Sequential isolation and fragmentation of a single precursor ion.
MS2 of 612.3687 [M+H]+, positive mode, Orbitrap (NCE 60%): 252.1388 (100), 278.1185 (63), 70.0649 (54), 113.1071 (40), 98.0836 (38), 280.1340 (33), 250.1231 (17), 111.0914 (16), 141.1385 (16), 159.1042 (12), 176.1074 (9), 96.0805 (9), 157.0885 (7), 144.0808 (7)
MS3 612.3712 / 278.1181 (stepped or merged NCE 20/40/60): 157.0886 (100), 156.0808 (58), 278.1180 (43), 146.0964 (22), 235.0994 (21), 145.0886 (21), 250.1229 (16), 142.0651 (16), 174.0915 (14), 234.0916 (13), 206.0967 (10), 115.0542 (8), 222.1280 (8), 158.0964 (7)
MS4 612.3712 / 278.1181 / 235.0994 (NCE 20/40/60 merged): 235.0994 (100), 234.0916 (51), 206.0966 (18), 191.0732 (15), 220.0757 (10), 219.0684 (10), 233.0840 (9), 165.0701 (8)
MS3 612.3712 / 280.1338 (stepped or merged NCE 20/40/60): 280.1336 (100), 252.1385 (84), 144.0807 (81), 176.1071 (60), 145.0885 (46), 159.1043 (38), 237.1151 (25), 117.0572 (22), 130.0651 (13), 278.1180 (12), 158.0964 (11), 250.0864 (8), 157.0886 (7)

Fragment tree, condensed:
C37H47FN5O2+, minus C19H31FN4 gives C18H16NO2+, minus C2H3O gives C16H13NO+
C37H47FN5O2+, minus C19H29FN4 gives C18H18NO2+
Formula: C37H46FN5O2
Smiles: Cc1c(C)n(CCCN2CCN(C)CC2)c2ccc(Oc3cccc(C(=O)N4CCN(CCc5ccc(F)cc5)CC4)c3)cc12
